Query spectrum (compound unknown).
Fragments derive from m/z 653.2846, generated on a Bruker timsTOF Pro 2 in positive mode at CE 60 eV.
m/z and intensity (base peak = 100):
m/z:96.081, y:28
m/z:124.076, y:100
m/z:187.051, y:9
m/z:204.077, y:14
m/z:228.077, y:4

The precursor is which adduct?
[2M+H]+
Which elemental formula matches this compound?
C17H18N4O3
Inferred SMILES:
C1C(=O)N(C2CC2)CC1NC(=O)c1cccc(-c2nnc(C)o2)c1
